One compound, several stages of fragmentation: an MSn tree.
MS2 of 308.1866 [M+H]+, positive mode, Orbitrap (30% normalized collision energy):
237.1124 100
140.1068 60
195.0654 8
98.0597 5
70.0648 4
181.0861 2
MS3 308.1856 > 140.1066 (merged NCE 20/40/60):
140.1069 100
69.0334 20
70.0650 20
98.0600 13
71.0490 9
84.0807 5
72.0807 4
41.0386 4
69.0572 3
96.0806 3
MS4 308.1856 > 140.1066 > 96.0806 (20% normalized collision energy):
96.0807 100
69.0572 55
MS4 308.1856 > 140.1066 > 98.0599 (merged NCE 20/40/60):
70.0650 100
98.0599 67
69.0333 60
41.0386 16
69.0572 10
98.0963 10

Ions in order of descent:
C17H26NO4+ -(C9H12O3)-> C8H14NO+ -(C2H4O)-> C6H10N+
C17H26NO4+ -(C9H12O3)-> C8H14NO+ -(C3H6)-> C5H8NO+
Assigned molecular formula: C17H25NO4
SMILES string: N1(CCCC(=O)c2c(OC)cc(OC)cc2OC)CCCC1
Proposed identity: Buflomedil
